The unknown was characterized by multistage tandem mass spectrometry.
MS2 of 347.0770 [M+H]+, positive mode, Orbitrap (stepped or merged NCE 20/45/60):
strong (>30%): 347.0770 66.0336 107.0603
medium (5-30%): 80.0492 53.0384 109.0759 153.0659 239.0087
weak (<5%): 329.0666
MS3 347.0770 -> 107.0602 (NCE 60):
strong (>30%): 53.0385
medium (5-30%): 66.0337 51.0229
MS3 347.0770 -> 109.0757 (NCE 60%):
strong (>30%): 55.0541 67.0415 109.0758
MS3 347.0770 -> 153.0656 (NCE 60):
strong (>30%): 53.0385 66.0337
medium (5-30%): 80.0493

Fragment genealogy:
C16H13F2N4OS+ -(C10H6F2N2OS)-> C6H7N2+
C16H13F2N4OS+ -(C10H4F2N2OS)-> C6H9N2+
Candidate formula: C16H12F2N4OS. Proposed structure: Cc1ncnc(C(=O)Nc2nc(-c3ccc(F)cc3F)cs2)c1C. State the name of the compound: N-[4-(2,4-Difluorophenyl)-1,3-thiazol-2-yl]-5,6-dimethylpyrimidine-4-carboxamide.
